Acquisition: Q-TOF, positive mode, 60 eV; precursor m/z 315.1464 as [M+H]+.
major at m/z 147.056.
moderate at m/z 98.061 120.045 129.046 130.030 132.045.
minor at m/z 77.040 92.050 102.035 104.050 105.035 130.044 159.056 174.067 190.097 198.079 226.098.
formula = C16H18N4O3
smiles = CN1CC(C(=O)N(C)Cc2nc3ccccc3c(=O)[nH]2)CC1=O
name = N,1-dimethyl-5-oxo-N-[(4-oxo-3,4-dihydroquinazolin-2-yl)methyl]pyrrolidine-3-carboxamide
